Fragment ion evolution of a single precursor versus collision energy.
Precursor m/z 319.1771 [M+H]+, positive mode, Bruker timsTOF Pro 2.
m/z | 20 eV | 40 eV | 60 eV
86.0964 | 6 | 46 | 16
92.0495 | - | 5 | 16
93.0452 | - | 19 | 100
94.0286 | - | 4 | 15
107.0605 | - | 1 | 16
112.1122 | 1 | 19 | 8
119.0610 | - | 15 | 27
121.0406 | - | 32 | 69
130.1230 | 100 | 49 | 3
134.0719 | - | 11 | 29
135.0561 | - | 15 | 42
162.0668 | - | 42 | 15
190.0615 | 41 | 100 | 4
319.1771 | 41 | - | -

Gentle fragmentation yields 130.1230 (C7H16NO+) as the main ion, while stronger fragmentation makes 93.0452 (C5H5N2+) the main ion.
{"formula": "C16H22N4O3", "smiles": "CCC1CN(C(=O)Nc2cn(C)nc2-c2ccco2)CCCO1", "name": "2-ethyl-N-[3-(furan-2-yl)-1-methyl-1H-pyrazol-4-yl]-1,4-oxazepane-4-carboxamide"}
